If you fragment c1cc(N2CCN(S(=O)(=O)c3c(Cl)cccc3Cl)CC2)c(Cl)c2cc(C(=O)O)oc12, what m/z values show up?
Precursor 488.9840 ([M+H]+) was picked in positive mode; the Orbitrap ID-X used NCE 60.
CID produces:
ABUNDANT (30-100%)	216.0535, 238.0271
LESS ABUNDANT (5-30%)	217.0612, 229.0613, 245.0925
LOW ABUNDANCE (0-5%)	164.0658, 215.0459, 243.0770, 244.0847
